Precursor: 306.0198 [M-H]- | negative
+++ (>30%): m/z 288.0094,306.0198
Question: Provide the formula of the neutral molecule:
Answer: C14H11Cl2N3O
Question: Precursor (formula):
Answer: C14H10Cl2N3O-
Question: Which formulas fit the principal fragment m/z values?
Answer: 288.0094 C14H8Cl2N3-
Question: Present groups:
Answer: amide, benzene ring, pyridine, aryl chloride
Question: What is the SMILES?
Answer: c1(Cl)cc(C(C)=NNC(=O)c2ccncc2)ccc1Cl
Question: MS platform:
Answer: Orbitrap ID-X
Question: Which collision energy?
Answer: NCE 20/45/60 merged
